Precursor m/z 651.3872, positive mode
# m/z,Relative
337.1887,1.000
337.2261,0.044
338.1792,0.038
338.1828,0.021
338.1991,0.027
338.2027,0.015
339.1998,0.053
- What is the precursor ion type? [2M+Na]+
- What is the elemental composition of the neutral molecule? C19H26N2O2
- Assign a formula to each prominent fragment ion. 337.1887 C19H26N2NaO2+
- Which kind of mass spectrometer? Bruker timsTOF Pro 2
- Collision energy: 40 eV
- CCS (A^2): 258.8
